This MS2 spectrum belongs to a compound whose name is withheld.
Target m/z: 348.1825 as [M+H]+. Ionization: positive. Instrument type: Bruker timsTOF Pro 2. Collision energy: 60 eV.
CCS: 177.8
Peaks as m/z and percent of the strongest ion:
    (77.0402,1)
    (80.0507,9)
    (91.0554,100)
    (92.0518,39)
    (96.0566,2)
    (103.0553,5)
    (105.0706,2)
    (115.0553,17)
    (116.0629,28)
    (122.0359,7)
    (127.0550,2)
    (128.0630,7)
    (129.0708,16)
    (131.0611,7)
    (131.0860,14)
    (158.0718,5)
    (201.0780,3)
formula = C20H21N5O
smiles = O=C(NCC1CC1c1ccccc1)Nc1ccn(Cc2ccncc2)n1
